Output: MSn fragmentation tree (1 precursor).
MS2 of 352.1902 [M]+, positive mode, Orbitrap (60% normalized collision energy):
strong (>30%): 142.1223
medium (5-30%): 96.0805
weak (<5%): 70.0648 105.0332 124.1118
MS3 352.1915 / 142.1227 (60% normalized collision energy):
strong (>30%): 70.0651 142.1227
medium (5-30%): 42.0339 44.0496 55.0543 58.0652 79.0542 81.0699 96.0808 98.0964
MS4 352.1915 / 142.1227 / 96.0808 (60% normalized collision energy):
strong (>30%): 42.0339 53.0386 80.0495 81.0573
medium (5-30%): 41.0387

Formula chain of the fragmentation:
C22H26NO3+, minus C14H10O2 gives C8H16NO+, minus C2H6O gives C6H10N+
Formula	C22H26NO3+
Class	Benzenoids > Benzene and substituted derivatives > Diphenylmethanes
Smiles	C[N+]12CCC(CC1)C(OC(=O)C(O)(c1ccccc1)c1ccccc1)C2
Name	clidinium
